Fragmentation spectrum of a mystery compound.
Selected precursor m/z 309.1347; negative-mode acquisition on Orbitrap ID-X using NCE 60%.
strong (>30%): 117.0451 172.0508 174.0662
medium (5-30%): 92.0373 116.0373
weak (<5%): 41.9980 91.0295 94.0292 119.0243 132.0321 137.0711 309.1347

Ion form [M-H]-; neutral M computed as 309.1347 + 1.0073 = 310.1420.
Searched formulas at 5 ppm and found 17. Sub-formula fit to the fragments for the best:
C12H19ClN8 -0.5 ppm, 58%
C10H15FN10O +1.8 ppm, 100%
C17H18N4O2 -3.2 ppm, 100%
C8H20FN8O2P -3.6 ppm, 81%
C9H20ClFN8O -4.1 ppm, 42%
Rather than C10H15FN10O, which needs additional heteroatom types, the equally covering C17H18N4O2 is selected (-3.2 ppm, RDBE 11).
The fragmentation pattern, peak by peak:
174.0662 C9H8N3O-, loss of C8H9NO
172.0508 C9H6N3O-, loss of C8H11NO
117.0451 C7H5N2-, loss of C10H12N2O2
116.0373 C7H4N2-, loss of C10H13N2O2
Taken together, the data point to N-[(2-ETHOXYPYRIDIN-3-YL)METHYL]-N-METHYL-1H-1,3-BENZODIAZOLE-5-CARBOXAMIDE (C17H18N4O2; CCOc1ncccc1CN(C)C(=O)c1ccc2nc[nH]c2c1).
